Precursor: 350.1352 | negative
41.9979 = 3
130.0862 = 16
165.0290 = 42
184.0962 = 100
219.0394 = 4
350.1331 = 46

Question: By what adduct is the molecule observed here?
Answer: [M-H]-
Question: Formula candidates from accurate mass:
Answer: C10H22FN9S2 (+0.3 ppm), C16H21N3O6 (-1.6 ppm), C16H24ClF2NO3 (+3.4 ppm), C14H21ClF3N5 (-3.6 ppm); 30 CHNOPSFCl formulas within 5 ppm
Question: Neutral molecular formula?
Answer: C16H21N3O6
Question: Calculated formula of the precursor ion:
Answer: C16H20N3O6-
Question: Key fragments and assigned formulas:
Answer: 219.0394 C10H7N2O4-; 184.0962 C9H14NO3-; 165.0290 C7H5N2O3-; 130.0862 C6H12NO2-; 41.9979 CNO-
Question: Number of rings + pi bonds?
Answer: 8
Question: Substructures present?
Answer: carboxylic acid, amide, nitro, benzene ring
Question: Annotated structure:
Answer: CC(C)CC(NC(=O)CCNC(=O)c1ccc([N+](=O)[O-])cc1)C(=O)O
Question: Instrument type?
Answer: Orbitrap ID-X
Question: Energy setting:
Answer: NCE 20
